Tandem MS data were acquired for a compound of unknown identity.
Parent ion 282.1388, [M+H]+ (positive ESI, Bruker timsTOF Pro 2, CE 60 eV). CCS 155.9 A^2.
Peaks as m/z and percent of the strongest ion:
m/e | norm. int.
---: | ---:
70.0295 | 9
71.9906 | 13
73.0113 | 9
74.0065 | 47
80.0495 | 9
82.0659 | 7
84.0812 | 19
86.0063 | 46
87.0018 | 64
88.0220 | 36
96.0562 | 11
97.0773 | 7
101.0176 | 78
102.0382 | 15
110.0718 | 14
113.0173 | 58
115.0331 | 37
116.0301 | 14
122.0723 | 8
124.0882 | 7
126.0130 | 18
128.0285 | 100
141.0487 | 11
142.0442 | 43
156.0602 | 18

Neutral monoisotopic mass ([M+H]+): 282.1388 - 1.0073 = 281.1315 Da
10 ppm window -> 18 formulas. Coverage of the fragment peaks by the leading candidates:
C12H19N5OS +1.8 ppm, 92%
C9H20FN5O2S -2.3 ppm, 90%
C10H24N3O2PS -4.1 ppm, 89%
Tie-break: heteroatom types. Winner C12H19N5OS (+1.8 ppm, RDBE 6); runner-up C9H20FN5O2S needs more element kinds.
Interpretation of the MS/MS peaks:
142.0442 C5H8N3S+, loss of C7H12N2O
128.0285 C4H6N3S+, loss of C8H14N2O
126.0130 C4H4N3S+, loss of C8H16N2O
113.0173 C4H5N2S+, loss of C8H15N3O
101.0176 C3H5N2S+, loss of C9H15N3O
87.0018 C2H3N2S+, loss of C10H17N3O
84.0812 C5H10N+, loss of C7H10N4OS
Fragment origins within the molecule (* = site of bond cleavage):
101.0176 *c1nc(C)ns1
87.0018 *c1nsc(*)n1
Record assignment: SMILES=Cc1nsc(N2CCCN(C(=O)NC3CC3)CC2)n1; formula=C12H19N5OS
